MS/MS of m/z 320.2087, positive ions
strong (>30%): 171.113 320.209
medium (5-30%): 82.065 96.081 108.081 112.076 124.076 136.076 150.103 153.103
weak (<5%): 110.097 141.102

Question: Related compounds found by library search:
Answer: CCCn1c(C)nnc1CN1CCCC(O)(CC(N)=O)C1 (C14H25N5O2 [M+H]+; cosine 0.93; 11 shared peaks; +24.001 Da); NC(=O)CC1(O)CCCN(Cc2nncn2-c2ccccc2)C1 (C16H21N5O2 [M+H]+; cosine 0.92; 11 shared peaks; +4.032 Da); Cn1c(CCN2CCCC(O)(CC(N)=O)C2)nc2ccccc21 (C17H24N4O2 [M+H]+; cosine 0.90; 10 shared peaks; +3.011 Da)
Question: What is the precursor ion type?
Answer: [M+H]+
Question: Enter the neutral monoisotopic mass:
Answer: 319.2008
Question: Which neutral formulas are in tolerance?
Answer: C13H26FN5O3 (-1.7 ppm), C16H25N5O2 (+1.9 ppm), C14H30N3O3P (-3.3 ppm), C13H29N5O2S (-8.7 ppm), C11H23F2N9 (-9.5 ppm); 11 CHNOPSFCl formulas within 10 ppm
Question: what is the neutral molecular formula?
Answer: C16H25N5O2
Question: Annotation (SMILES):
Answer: NC(=O)CC1(O)CCCN(Cc2nnc(C3CC3)n2C2CC2)C1
Question: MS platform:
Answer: Bruker timsTOF Pro 2
Question: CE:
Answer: stepped 20/40/60 eV
Question: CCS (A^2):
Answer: 176.7
